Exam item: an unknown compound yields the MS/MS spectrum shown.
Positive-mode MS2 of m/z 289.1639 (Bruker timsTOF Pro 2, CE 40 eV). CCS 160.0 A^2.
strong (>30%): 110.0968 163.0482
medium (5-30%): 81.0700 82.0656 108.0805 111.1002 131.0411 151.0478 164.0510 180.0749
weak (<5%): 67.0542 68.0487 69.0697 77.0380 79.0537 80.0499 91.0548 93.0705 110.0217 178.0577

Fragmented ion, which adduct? [M+H]+
Formula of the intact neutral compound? C13H19F3N4
Molecular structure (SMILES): Cn1nc(C(F)(F)F)cc1CNC12CCCC1NCC2
What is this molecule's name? N-{[1-methyl-3-(trifluoromethyl)-1H-pyrazol-5-yl]methyl}-octahydrocyclopenta[b]pyrrol-3a-amine
